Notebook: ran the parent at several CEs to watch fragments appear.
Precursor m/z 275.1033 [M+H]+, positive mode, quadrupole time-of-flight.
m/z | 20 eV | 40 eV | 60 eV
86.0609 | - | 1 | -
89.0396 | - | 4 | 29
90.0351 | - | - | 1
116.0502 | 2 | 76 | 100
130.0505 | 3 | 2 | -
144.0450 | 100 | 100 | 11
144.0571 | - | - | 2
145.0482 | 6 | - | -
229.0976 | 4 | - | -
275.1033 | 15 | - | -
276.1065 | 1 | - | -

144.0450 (C9H6NO+) dominates at low energy and 116.0502 (C8H6N+) at high energy.
1. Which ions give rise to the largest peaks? 144.0450 C9H6NO+, 116.0502 C8H6N+
2. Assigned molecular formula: C14H14N2O4
3. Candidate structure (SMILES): O=C(O)C1CN(C(=O)c2ccc3[nH]ccc3c2)CCO1
